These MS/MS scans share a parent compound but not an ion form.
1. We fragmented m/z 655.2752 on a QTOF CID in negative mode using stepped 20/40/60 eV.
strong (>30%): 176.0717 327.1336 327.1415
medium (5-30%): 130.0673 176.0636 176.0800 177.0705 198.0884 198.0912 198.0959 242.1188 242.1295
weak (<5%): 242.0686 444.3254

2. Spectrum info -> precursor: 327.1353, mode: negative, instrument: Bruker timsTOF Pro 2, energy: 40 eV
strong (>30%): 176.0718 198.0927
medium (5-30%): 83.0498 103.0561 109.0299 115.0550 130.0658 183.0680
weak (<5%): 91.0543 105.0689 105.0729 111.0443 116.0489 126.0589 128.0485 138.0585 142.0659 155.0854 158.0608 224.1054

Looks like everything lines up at 328.1412 from 655.2752 as [2M-H]-, 328.1426 from 327.1353 as [M-H]- neutral.
Neutral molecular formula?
C18H20N2O4
Top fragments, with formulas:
from the [2M-H]- precursor, 327.1336 C18H19N2O4-, 242.1188 C15H16NO2-, 198.0912 C13H12NO-, 176.0717 C10H10NO2-, 130.0673 C9H8N-
Structural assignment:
Cc1onc(C)c1C(C)C(=O)N1Cc2ccccc2CC1C(=O)O
What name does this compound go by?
2-[2-(3,5-dimethyl-1,2-oxazol-4-yl)propanoyl]-1,2,3,4-tetrahydroisoquinoline-3-carboxylic acid
